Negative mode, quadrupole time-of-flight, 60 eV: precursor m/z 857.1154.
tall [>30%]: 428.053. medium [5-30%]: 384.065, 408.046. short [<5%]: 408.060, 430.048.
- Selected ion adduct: [2M-H]-
- Formula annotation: C17H14F3N3O5S
